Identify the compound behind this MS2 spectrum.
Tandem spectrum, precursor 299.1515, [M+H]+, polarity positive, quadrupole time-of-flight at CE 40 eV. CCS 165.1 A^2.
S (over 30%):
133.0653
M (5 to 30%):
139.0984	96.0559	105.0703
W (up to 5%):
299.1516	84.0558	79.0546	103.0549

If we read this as [M+H]+, the neutral should be 299.1515 - 1.0073 = 298.1442 Da.
Elemental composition C16H18N4O2 (+4.2 ppm, RDBE 10), picked from 29 formulas within 10 ppm.
Peak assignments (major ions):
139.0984 C6H11N4+, loss of C10H8O2
133.0653 C9H9O+, loss of C7H10N4O
105.0703 C8H9+, loss of C8H10N4O2
96.0559 C4H6N3+, loss of C12H13NO2
Product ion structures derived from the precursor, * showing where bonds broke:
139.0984 *N1CCn2c(C)nnc2C1
133.0653 *Cc1ccc2c(c1)CCO2
ID: Cc1nnc2n1CCN(C(=O)Cc1ccc3c(c1)CCO3)C2  FORMULA: C16H18N4O2
